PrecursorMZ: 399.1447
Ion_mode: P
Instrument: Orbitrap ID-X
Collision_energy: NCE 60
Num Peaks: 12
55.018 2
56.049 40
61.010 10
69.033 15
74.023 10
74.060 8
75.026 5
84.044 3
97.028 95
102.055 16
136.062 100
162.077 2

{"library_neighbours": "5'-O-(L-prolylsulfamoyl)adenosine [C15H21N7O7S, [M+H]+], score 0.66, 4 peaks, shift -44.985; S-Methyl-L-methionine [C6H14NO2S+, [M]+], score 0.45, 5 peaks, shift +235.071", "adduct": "[M]+", "formula": "C15H23N6O5S+", "fragments": "136.062 C5H6N5+; 97.028 C5H5O2+; 56.049 C3H6N+", "diagnostic_ions": "136.062 = protonated adenine", "class": "5-deoxyribonucleosides / 5-deoxy-5-thionucleosides", "groups": "carboxylic acid; alcohol; primary amine; imidazole; pyrimidine", "name": "S-adenosyl-L-methionine", "smiles": "C[S+](CCC(N)C(=O)O)CC1OC(n2cnc3c(N)ncnc32)C(O)C1O", "reported_from": "Homo sapiens, Arabidopsis thaliana"}
